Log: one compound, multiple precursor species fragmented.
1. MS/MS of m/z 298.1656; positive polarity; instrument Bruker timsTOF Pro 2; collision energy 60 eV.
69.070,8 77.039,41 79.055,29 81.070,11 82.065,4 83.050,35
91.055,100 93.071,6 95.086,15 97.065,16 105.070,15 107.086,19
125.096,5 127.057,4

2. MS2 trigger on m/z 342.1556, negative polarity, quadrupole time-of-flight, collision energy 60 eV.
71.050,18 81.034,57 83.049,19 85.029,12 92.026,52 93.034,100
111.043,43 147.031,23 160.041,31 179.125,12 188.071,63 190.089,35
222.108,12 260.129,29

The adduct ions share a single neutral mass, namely 297.1583 from 298.1656 as [M+H]+, 297.1574 from 342.1556 as [M+HCOO]-.
Based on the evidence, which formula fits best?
C15H23NO5
Annotate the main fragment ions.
from the [M+HCOO]- precursor, 190.089 C11H12NO2-; 160.041 C9H6NO2-; 93.034 C6H5O-; 92.026 C6H4O-; 81.034 C5H5O-
Q: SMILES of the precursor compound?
CC1(C)C(NC(=O)C2=CC(O)C(O)C(O)C2)C2CCOC21
Substance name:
(3R,4S,5R)-N-{7,7-dimethyl-2-oxabicyclo[3.2.0]heptan-6-yl}-3,4,5-trihydroxycyclohex-1-ene-1-carboxamide
